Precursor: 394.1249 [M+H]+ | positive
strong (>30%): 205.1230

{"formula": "C18H23N3O3S2", "precursor_ion": "C18H24N3O3S2+", "fragments": "205.1230 C13H17O2+", "smiles": "C(Sc1nnc(C)s1)C(=O)NC(c1ccc2c(c1)OCCCO2)C(C)C", "instrument": "Bruker timsTOF Pro 2", "collision_energy": "20 eV", "ccs": "276.2"}
